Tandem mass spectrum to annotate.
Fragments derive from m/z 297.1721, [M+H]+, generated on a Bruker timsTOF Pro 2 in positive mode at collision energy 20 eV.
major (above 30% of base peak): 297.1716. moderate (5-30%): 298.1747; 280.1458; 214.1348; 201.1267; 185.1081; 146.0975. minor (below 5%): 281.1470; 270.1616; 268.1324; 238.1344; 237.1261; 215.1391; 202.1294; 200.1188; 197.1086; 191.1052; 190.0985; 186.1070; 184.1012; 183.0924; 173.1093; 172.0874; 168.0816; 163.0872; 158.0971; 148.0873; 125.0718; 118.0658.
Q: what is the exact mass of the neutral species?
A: 296.1637
Q: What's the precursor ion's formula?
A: C17H21N4O+
Q: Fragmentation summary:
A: 280.1458 C17H18N3O+, 214.1348 C13H16N3+, 185.1081 C12H13N2+
Q: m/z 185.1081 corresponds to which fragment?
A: C12H13N2+
Q: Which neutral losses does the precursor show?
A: H3N (ammonia) to 280.1458
Q: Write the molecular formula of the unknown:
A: C17H20N4O
Q: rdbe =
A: 10
Q: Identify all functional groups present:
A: aniline nitrogen, benzene ring, pyrazole
Q: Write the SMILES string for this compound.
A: CCc1c(NCc2cc(C)on2)cnn1-c1ccccc1C
